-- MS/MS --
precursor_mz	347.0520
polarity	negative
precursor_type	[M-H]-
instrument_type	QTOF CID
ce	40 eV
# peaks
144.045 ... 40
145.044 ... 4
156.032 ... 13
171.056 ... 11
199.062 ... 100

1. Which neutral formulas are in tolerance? C11H8F4N6O3 (-0.4 ppm), C13H14F2N2O5S (+0.4 ppm), C16H11ClF2N4O (+1.0 ppm), C12H17F4O3PS (+5.9 ppm); 131 CHNOPSFCl formulas within 10 ppm
2. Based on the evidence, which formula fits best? C16H11ClF2N4O
3. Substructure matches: amide, benzene ring, aryl fluoride, aryl chloride
4. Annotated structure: O=C(Nc1ccccc1-c1nc(C)n[nH]1)c1cc(F)c(F)cc1Cl
5. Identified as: 2-chloro-4,5-difluoro-N-[2-(3-methyl-1H-1,2,4-triazol-5-yl)phenyl]benzamide
